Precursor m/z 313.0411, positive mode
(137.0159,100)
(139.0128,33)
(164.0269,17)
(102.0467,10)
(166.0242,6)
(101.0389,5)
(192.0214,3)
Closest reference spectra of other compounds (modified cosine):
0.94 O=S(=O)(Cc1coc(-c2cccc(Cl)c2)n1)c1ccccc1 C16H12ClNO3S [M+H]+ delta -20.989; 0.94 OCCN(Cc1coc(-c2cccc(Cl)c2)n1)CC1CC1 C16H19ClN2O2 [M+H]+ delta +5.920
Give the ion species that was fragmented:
[M+H]+
What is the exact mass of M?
312.0335
Formulas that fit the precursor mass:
C13H13ClN2O3S (+0.9 ppm), C13H16Cl2F2S (+6.5 ppm), C14H11F2O4P (-7.9 ppm), C12H10FN2O5P (+8.6 ppm), C10H12F3N2O2PS (+9.3 ppm); 90 CHNOPSFCl formulas within 10 ppm
Formula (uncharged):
C13H13ClN2O3S
Fragment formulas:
164.0269 C9H7ClN+
Molecular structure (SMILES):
O=S1(=O)CCCN1Cc1coc(-c2cccc(Cl)c2)n1
MS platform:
Bruker timsTOF Pro 2
CE:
40 eV
Collision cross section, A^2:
166.1
